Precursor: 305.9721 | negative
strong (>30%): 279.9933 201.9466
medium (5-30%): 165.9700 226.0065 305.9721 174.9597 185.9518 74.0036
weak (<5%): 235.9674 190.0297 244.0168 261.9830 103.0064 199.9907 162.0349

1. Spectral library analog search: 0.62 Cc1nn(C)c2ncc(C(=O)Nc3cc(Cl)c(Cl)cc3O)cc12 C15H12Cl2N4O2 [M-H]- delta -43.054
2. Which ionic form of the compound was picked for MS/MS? [M-H]-
3. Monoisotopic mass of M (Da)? 306.9803
4. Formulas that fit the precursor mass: C10H5ClF3N3OS (-0.1 ppm), C14H7Cl2NO3 (-3.0 ppm), C7H12Cl2FN3OS2 (+3.5 ppm), C13H4ClF2N3S (+3.7 ppm), C7H6ClF4N3O2S (-3.8 ppm); 28 CHNOPSFCl formulas within 5 ppm
5. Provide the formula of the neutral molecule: C14H7Cl2NO3
6. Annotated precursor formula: C14H6Cl2NO3-
7. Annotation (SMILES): O=C(O)c1ccc(-c2nc3cc(Cl)cc(Cl)c3o2)cc1
8. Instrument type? Orbitrap ID-X, MSn scans merged into one pseudo-MS2
9. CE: merged NCE 20/30/40/60
